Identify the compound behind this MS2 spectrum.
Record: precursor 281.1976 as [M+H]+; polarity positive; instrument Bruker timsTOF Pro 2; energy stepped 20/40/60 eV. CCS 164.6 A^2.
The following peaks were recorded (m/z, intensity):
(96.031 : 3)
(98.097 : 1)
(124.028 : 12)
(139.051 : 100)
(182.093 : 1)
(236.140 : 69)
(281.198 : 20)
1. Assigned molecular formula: C14H24N4O2
2. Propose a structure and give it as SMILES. COc1cc(C(=O)N2CCCC(N(C)C)CC2)nn1C
